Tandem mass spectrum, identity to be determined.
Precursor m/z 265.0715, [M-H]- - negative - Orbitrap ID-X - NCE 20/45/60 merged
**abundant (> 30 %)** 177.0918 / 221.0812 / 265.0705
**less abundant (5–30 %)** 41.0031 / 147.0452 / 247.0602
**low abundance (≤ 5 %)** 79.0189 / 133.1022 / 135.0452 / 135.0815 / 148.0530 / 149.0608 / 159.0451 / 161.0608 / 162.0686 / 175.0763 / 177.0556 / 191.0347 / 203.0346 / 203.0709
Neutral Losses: H2O (water) to 247.0602, CO2 (carbon dioxide) to 221.0812
Formula: C13H14O6
Class: Benzenoids > Benzene and substituted derivatives > Benzoic acids and derivatives
Name: Dihydrocitrinone
Smiles: Cc1c(O)c(C(=O)O)c(O)c2c1C(C)C(C)OC2=O
Reported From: Penicillium citrinum
